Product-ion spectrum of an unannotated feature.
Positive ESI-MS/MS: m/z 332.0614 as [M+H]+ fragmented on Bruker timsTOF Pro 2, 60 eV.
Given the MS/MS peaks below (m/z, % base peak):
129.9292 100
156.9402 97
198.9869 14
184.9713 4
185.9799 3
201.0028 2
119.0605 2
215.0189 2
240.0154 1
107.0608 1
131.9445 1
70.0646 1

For [M+H]+ the neutral molecule weighs 332.0614 - 1.0073 = 331.0541.
The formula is C12H18BrN3O3 (+2.9 ppm, RDBE 5).
Fragment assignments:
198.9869 C7H8BrN2+, loss of C5H11NO3
185.9799 C6H7BrN2+, loss of C6H12NO3
184.9713 C6H6BrN2+, loss of C6H13NO3
156.9402 C4H2BrN2+, loss of C8H17NO3
Bond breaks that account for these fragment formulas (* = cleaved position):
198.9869 *c1nc(C(C)C)ncc1Br
156.9402 *c1ncc(Br)c(*)n1
The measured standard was 5-bromo-N-[(2S)-2,3-dihydroxypropyl]-N-methyl-2-(propan-2-yl)pyrimidine-4-carboxamide (C12H18BrN3O3), SMILES CC(C)c1ncc(Br)c(C(=O)N(C)CC(O)CO)n1.
